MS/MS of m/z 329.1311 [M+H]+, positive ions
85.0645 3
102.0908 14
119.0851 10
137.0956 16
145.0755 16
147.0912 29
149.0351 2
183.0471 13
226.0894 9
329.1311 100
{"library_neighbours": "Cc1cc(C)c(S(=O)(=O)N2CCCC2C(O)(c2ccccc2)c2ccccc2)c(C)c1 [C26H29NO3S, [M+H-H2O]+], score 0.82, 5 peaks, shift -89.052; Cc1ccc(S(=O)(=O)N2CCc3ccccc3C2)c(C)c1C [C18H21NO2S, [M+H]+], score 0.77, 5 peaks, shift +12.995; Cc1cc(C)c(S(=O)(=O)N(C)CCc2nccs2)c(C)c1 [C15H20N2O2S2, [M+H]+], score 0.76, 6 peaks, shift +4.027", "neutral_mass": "328.1245", "formula": "C18H20N2O2S", "groups": "sulfonamide; benzene ring", "name": "1-(mesitylsulfonyl)-2-phenyl-4,5-dihydro-1H-imidazole", "smiles": "Cc1cc(C)c(S(=O)(=O)N2CCN=C2c2ccccc2)c(C)c1", "instrument": "Orbitrap ID-X", "collision_energy": "NCE 20%"}
